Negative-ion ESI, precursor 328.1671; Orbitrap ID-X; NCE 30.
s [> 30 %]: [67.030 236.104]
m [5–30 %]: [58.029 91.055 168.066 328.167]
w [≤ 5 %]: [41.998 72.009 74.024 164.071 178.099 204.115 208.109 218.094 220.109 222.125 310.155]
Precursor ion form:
[M-H]-
List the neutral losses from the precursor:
C7H8 (toluene) to 236.104
Formula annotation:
C18H23N3O3
Top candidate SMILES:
O=C(COCc1ccccc1)NC1CC(Cn2ccnc2)CC1O
